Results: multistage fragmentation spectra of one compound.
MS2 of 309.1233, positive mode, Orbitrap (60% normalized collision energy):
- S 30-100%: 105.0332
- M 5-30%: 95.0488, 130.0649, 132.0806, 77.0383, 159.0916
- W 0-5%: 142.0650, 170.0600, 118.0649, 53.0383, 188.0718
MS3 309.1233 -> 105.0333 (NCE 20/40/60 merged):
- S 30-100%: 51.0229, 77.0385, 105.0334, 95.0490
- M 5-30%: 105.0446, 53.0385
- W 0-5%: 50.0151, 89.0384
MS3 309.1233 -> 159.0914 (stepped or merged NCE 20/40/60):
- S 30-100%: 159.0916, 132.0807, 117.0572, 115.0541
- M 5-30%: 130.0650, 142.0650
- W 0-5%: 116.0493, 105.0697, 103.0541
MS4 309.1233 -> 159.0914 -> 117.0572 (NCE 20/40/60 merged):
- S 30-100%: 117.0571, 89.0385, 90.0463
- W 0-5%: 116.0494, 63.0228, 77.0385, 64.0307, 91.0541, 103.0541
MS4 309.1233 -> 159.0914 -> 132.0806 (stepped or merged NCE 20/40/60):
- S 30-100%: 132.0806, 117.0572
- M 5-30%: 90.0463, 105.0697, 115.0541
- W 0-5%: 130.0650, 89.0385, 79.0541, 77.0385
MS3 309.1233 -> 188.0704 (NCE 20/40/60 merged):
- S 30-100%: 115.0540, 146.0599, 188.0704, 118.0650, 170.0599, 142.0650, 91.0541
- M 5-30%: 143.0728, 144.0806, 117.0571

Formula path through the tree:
C18H17N2O3+ -(C11H12N2O2)-> C7H5O+
C18H17N2O3+ -(C8H6O3)-> C10H11N2+ -(C2H4N)-> C8H7N+
C18H17N2O3+ -(C8H6O3)-> C10H11N2+ -(CHN)-> C9H10N+
C18H17N2O3+ -(C7H7NO)-> C11H10NO2+
{"adduct": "[M+H]+", "formula": "C18H16N2O3", "name": "N-benzoyltryptophan", "smiles": "O=C(NC(Cc1c[nH]c2ccccc12)C(=O)O)c1ccccc1"}
